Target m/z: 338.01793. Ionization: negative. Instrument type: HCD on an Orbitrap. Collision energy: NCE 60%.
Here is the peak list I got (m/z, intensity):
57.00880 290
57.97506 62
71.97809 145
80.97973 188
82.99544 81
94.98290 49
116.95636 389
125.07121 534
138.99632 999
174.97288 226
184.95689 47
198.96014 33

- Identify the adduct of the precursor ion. [M-H]-
- Molecular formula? C14H14ClN3OS2
- Predicted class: Organoheterocyclic compounds > Thiophenes > Thiophene carboxylic acids and derivatives
- Top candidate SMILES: c1cc(C(=O)NNC(=S)NC(C)c2ccccc2)sc1Cl
